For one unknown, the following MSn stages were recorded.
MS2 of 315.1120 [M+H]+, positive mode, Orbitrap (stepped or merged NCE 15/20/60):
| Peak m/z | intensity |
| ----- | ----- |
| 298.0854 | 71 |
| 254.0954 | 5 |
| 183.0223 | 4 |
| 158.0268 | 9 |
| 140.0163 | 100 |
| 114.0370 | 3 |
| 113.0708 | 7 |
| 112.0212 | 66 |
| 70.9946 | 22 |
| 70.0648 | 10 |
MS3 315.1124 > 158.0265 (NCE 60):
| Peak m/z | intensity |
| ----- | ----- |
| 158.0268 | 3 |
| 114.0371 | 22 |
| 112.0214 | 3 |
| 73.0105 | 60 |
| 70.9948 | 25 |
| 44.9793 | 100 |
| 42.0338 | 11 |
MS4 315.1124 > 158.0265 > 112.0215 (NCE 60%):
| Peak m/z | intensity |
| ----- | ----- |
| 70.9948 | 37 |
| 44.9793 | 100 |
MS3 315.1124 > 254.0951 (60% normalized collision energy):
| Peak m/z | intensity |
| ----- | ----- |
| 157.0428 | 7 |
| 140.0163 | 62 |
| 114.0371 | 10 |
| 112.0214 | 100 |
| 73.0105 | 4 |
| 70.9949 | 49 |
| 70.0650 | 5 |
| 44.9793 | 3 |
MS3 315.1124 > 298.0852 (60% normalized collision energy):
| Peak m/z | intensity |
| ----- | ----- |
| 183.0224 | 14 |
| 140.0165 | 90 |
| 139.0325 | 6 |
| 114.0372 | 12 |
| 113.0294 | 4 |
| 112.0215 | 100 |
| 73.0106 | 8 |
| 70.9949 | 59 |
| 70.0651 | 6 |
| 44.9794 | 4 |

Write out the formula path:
C12H19N4O4S+ -(CH3NO2)-> C11H16N3O2S+
C12H19N4O4S+ -(H3N)-> C12H16N3O4S+
Chemical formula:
C12H18N4O4S
Please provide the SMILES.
Cc1nc(C)c(C(=O)NC(CCCNC(N)=O)C(=O)O)s1
